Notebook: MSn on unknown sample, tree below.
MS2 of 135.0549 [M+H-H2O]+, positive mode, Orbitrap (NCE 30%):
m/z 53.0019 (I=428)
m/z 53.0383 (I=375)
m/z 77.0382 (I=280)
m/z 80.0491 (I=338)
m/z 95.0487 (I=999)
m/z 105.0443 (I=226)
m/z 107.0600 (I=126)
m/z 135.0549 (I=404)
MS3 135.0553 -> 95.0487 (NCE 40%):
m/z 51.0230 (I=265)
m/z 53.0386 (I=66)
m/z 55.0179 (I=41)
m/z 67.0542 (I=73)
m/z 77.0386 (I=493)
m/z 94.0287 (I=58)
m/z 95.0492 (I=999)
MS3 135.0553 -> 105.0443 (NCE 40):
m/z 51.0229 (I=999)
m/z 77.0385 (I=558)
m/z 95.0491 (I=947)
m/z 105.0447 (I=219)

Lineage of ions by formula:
C7H7N2O+ -(CN2)-> C6H7O+
C7H7N2O+ -(CH2O)-> C6H5N2+
Which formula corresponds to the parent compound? C7H8N2O2
Structure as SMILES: O=C(O)c1cc(C2CC2)[nH]n1
